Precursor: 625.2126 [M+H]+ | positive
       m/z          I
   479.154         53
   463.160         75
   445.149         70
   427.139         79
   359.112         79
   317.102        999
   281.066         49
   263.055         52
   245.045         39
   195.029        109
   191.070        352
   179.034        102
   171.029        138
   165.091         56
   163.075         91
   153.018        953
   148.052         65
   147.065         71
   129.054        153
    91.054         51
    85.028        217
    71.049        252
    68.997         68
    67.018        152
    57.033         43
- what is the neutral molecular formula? C29H36O15
- Superclass/class: Phenylpropanoids and polyketides > Flavonoids
- Please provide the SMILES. COc1ccc(C2CC(=O)c3c(O)cc(OC4OC(COC5OC(C)C(O)C(O)C5O)C(O)C(O)C4O)cc3O2)cc1OC
- Name: Methyl hesperidin
- Which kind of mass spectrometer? Orbitrap ID-X, MSn scans merged into one pseudo-MS2
- CE: merged NCE 15/20/40/60
